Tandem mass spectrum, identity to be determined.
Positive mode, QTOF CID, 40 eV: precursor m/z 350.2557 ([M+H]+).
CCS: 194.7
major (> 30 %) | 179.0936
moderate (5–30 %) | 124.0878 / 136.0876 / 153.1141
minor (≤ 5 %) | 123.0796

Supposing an [M+H]+ ion, M works out to 350.2557 - 1.0073 = 349.2484 Da.
Tolerance 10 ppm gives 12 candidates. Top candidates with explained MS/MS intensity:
C15H32FN5O3 -1.4 ppm, 98%
C18H31N5O2 +1.9 ppm, 100%
C16H30F3N5 +8.9 ppm, 88%
Chosen: C18H31N5O2. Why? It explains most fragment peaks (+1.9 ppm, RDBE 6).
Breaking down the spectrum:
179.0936 C8H11N4O+, loss of C10H21NO
153.1141 C7H13N4+, loss of C11H19NO2
136.0876 C7H10N3+, loss of C11H22N2O2
124.0878 C6H10N3+, loss of C12H22N2O2
Spectrum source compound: CCOC1CC(NC(=O)NCCc2nnc3n2CCC3)C1(CC)CC, C18H31N5O2.
